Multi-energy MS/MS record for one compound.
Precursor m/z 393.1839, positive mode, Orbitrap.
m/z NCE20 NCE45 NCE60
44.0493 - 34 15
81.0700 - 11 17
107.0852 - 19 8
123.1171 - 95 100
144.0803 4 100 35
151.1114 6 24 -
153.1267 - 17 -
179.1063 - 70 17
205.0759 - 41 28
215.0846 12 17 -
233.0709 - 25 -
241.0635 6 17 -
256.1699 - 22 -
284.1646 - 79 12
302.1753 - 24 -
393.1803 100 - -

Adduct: [M+H]+. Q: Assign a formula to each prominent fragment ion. 284.1646 C18H22NO2+; 256.1699 C17H22NO+; 241.0635 C10H13N2O3S+; 215.0846 C9H15N2O2S+; 179.1063 C11H15O2+; 153.1267 C10H17O+; 151.1114 C10H15O+; 144.0803 C10H10N+. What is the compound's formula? C20H28N2O4S. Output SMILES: Cc1ccc(S(=O)(=O)N(C)C)cc1NC(=O)C12CCC(C)(C(=O)C1)C2(C)C.
